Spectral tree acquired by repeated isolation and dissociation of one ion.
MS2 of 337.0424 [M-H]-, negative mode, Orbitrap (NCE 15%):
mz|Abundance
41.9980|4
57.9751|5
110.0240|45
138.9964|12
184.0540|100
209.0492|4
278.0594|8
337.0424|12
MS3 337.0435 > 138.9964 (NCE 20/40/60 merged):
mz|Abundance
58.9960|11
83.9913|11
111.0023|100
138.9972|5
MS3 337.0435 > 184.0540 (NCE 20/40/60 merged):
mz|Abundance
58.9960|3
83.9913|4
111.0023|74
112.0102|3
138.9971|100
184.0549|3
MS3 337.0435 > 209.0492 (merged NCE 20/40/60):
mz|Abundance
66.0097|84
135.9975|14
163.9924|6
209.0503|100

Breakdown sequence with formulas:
C13H13N4O3S2- -(C8H10N2O2S)-> C5H3N2OS-
C13H13N4O3S2- -(C6H3NO2S)-> C7H10N3OS-
{"formula": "C13H14N4O3S2", "smiles": "Cc1nc(NC(=S)NC(=O)c2ccco2)sc1C(=O)N(C)C"}
